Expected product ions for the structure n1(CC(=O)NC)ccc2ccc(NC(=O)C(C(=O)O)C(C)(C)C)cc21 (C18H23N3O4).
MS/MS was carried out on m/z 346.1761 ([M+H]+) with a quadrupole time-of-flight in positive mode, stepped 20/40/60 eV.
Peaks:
128.0499 (9), 145.0764 (51), 195.0557 (26), 202.0982 (9), 204.1140 (76), 213.0664 (100), 241.0615 (60)
